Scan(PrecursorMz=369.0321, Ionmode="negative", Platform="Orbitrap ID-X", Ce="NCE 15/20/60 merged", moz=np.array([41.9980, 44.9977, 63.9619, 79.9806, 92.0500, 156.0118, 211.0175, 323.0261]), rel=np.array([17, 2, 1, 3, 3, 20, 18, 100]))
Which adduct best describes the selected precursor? [M+HCOO]-. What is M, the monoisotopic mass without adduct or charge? 324.0335. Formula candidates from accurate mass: C6H15Cl2FN6O2S (+0.2 ppm), C21H9O2P (-0.4 ppm), C14H13ClN2O3S (+1.1 ppm), C17H6F2N2O3 (-2.3 ppm), C12H15ClFO5P (+2.9 ppm); 57 CHNOPSFCl formulas within 5 ppm. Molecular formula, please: C14H13ClN2O3S. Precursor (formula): C15H14ClN2O5S-. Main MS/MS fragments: 323.0261 C14H12ClN2O3S-; 156.0118 C6H6NO2S-; 41.9980 CNO-. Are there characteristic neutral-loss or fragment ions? 41.9980 = cyanate. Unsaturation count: 9. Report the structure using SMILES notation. NS(=O)(=O)c1ccc(CNC(=O)c2ccccc2Cl)cc1.
